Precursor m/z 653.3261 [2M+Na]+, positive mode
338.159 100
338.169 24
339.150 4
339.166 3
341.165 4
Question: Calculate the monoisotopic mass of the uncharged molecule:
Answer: 315.1695
Question: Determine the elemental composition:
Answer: C16H21N5O2
Question: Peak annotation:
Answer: 338.159 C16H21N5NaO2+
Question: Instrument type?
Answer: Bruker timsTOF Pro 2
Question: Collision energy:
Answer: 40 eV
Question: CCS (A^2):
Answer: 251.4
